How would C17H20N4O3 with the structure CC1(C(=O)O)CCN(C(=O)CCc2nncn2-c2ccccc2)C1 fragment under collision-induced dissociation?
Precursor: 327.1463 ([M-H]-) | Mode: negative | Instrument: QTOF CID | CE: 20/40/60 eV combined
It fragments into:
81.033  11 = C5H5O-; 117.035  5; 117.046  16; 122.036  3 = C5H4N3O-; 128.072  44 = C6H10NO2-; 170.073  8 = C10H8N3-; 172.089  20 = C10H10N3-; 198.068  9 = C11H8N3O-; 215.094  2 = C11H11N4O-; 283.157  8 = C16H19N4O-; 327.147  100 = C17H19N4O3-
CCS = 174.9
